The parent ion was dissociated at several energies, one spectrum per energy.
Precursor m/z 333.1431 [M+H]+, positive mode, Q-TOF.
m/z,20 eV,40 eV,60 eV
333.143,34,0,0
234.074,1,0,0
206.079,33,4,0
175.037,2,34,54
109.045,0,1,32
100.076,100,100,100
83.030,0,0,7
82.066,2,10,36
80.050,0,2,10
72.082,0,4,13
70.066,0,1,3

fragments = 206.079 C9H11F3NO+, 175.037 C8H6F3O+, 100.076 C5H10NO+, 82.066 C5H8N+, 72.082 C4H10N+
formula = C15H19F3N2O3
name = (2R,3S)-N,2-dimethyl-N-{[3-(trifluoromethoxy)phenyl]methyl}morpholine-3-carboxamide
smiles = CC1OCCNC1C(=O)N(C)Cc1cccc(OC(F)(F)F)c1
